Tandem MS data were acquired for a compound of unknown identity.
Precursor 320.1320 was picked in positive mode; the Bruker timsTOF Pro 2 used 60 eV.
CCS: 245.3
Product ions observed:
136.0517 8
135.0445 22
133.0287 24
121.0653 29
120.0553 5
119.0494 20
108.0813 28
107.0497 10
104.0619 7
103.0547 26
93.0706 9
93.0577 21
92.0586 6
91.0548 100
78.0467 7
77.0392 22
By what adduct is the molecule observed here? [M+H]+. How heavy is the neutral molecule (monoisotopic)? 319.1242. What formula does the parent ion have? C17H22NO3S+. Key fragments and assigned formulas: 108.0813 C7H10N+, 103.0547 C8H7+, 93.0577 C6H7N+, 91.0548 C7H7+, 77.0392 C6H5+. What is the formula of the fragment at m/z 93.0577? C6H7N+. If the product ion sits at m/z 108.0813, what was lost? C10H12O3S. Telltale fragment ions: 91.0548 = benzyl/tropylium; 77.0392 = phenyl. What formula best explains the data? C17H21NO3S. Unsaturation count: 8. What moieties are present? sulfone, methoxy, aniline nitrogen, benzene ring. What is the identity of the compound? N-[1-(4-methanesulfonyl-3-methoxyphenyl)ethyl]-3-methylaniline. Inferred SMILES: COc1cc(C(C)Nc2cccc(C)c2)ccc1S(C)(=O)=O.
